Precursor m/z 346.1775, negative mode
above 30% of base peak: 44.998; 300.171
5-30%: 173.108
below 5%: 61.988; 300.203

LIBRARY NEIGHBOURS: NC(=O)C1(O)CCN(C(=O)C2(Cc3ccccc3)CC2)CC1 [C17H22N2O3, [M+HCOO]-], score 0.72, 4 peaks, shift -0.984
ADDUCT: [M+HCOO]-
CANDIDATE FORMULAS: C17H23N3O2 (+0.9 ppm), C12H26F3N3S (-2.2 ppm), C14H24FN3O3 (-2.9 ppm); 9 CHNOPSFCl formulas within 5 ppm
FORMULA: C17H23N3O2
FRAGMENTS: 300.171 C17H22N3O2-; 173.108 C11H13N2-
SMILES: Cc1cccc2[nH]cc(CCNC(=O)NC3CCOCC3)c12
INSTRUMENT: Orbitrap ID-X
COLLISION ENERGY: NCE 20
